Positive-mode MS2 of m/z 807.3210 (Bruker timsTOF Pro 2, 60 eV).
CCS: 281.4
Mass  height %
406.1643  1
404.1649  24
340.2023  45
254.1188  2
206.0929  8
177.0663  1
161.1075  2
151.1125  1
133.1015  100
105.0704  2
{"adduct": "[2M+H]+", "neutral_mass": "403.1566", "formula": "C20H25N3O4S", "precursor_ion": "C40H51N6O8S2+", "fragments": "206.0929 C10H12N3O2+, 133.1015 C10H13+", "groups": "amide; sulfonamide; benzene ring; pyridine; piperazine", "smiles": "Cc1cc(C)c(C)c(S(=O)(=O)N2CCN(C(=O)c3cc[nH]c(=O)c3)CC2)c1C", "name": "4-[4-(2,3,5,6-tetramethylbenzenesulfonyl)piperazine-1-carbonyl]-1,2-dihydropyridin-2-one"}
